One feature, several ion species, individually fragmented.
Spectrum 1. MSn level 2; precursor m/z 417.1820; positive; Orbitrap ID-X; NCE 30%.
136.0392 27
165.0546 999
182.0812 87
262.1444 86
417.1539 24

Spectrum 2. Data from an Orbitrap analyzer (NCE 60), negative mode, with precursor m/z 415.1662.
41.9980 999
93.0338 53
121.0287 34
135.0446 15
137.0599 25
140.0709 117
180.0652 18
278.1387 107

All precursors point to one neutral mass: 416.1747 from 417.1820 as [M+H]+; 416.1735 from 415.1662 as [M-H]-.
Empirical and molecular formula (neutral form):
C22H25FN2O5
Main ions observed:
from the [M-H]- precursor, 278.1387 C15H20NO4-, 140.0709 C7H10NO2-, 121.0287 C7H5O2-, 93.0338 C6H5O-, 41.9980 CNO-
Give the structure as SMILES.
COc1ccc(C(=O)NC2CCCC(OC(=O)Nc3ccc(F)cc3)C2)c(OC)c1
